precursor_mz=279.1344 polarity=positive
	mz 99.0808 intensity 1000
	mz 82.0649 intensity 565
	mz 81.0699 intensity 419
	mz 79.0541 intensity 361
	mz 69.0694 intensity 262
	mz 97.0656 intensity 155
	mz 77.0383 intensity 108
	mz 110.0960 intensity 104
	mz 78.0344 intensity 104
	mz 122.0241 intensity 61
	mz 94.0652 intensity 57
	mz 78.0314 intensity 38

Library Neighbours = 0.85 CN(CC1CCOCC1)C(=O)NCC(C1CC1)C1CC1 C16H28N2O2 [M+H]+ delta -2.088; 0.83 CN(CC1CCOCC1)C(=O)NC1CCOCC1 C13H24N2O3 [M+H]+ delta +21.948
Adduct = [M+H]+
Neutral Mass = 278.1267
Candidate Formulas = C14H18N2O4 (+1.7 ppm), C7H15F5N6 (-2.6 ppm), C15H14N6 (-3.1 ppm), C12H15FN6O (-7.2 ppm); 19 CHNOPSFCl formulas within 10 ppm
Formula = C14H18N2O4
Precursor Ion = C14H19N2O4+
Fragments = 110.0960 C7H12N+, 99.0808 C6H11O+, 97.0656 C6H9O+, 82.0649 C5H8N+, 81.0699 C6H9+, 79.0541 C6H7+, 78.0344 C5H4N+, 69.0694 C5H9+
Smiles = CN(CC1CCOCC1)C(=O)c1ccc(C(=O)O)nc1
Instrument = Bruker timsTOF Pro 2
Collision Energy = 60 eV
Ccs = 171.0
